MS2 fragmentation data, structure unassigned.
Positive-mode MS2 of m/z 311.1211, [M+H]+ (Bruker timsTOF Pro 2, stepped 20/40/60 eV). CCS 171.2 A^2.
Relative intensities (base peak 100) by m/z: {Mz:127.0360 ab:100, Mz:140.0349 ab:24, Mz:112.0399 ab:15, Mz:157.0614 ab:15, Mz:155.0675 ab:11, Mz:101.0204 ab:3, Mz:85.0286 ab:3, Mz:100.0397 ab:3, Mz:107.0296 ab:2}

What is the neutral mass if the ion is [M+H]+? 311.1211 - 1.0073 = 310.1138 Da.
formula_candidates=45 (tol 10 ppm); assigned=C15H16F2N2O3; error=+3.0 ppm; rdbe=8
So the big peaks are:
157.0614 C6H9N2O3+, loss of C9H8F2
155.0675 C9H9F2+, loss of C6H8N2O3
140.0349 C6H6NO3+, loss of C9H11F2N
127.0360 C7H5F2+, loss of C8H12N2O3
Pieces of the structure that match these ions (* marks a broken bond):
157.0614 *NC(=O)COc1cc(C)on1
155.0675 *C(CC)c1cc(F)ccc1F
140.0349 *C(=O)COc1cc(C)on1
127.0360 *C(*)c1cc(F)ccc1F
The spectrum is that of N-[1-(2,5-difluorophenyl)propyl]-2-[(5-methyl-1,2-oxazol-3-yl)oxy]acetamide, C15H16F2N2O3, SMILES CCC(NC(=O)COc1cc(C)on1)c1cc(F)ccc1F.
